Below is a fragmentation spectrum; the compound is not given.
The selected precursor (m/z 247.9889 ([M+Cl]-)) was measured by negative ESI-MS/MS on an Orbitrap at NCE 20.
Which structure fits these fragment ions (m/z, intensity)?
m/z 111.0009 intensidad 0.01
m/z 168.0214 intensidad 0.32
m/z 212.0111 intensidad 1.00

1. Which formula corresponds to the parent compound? C9H8ClNO3
2. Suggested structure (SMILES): O=C(O)CNC(=O)c1ccc(Cl)cc1
